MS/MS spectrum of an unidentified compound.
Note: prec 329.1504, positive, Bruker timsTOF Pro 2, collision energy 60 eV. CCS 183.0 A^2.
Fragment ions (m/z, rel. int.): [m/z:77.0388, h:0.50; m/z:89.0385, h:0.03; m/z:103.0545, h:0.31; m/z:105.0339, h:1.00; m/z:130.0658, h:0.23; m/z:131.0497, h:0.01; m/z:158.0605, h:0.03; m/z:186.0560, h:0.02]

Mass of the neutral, [M+H]+ basis: 329.1504 - 1.0073 = 328.1431 Da
Taking C18H20N2O4 from the 51 candidates at 10 ppm (+2.5 ppm error, RDBE 10).
Subformula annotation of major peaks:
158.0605 C10H8NO+, loss of C8H13NO3
130.0658 C9H8N+, loss of C9H13NO4
77.0388 C6H5+, loss of C12H16N2O4; phenyl
ID: Cc1nc(C(=O)OCC(=O)NC2CCCC2)c(-c2ccccc2)o1  FORMULA: C18H20N2O4
